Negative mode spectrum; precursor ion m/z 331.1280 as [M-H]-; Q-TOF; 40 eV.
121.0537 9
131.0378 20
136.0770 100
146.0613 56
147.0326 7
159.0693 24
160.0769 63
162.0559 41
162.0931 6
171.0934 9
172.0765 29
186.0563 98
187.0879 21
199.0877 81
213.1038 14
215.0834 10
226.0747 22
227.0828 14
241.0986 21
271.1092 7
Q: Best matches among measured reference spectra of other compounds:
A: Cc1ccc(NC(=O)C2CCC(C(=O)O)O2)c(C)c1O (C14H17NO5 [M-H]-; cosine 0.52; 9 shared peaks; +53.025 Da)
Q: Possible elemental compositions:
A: C17H23ClF2O2 (-0.6 ppm), C15H19F3N2O3 (+1.5 ppm), C21H20N2S (+1.7 ppm), C15H22F2N2O2S (-5.2 ppm); 60 CHNOPSFCl formulas within 10 ppm
Q: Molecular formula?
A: C15H19F3N2O3
Q: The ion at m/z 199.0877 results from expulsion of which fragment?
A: C3H7F3O2
Q: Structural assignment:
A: CCc1ccc(O)c(NC(=O)C2COCCN2CC(F)(F)F)c1
